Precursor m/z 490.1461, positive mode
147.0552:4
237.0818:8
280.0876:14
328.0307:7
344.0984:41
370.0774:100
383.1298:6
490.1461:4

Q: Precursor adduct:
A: [M+H]+
Q: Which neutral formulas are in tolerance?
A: C18H31Cl2F5NO2P (-0.3 ppm), C23H27N3O5S2 (-0.8 ppm), C20H25F2N3O7S (+1.4 ppm), C13H29ClFN3O13 (+3.1 ppm); 178 CHNOPSFCl formulas within 5 ppm
Q: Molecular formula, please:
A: C23H27N3O5S2
Q: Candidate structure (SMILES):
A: CCCS(=O)(=O)c1c(S(=O)(=O)CCC)c2c(C)cccn2c1C(=O)NN=Cc1ccccc1
Q: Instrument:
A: Orbitrap ID-X
Q: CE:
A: NCE 15
